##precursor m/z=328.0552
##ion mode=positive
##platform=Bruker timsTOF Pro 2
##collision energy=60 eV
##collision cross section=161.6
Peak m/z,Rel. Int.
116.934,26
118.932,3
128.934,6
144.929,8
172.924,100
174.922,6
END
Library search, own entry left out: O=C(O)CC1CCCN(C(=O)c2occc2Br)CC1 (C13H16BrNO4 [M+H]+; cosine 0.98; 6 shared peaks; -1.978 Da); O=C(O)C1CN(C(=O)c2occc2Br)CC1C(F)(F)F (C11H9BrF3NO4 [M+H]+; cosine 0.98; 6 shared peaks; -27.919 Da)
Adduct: [M+H]+
Elemental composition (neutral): C14H18BrNO3
Unsaturation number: 6
Top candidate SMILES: O=C(c1occc1Br)N1CCCC(OCC2CC2)C1
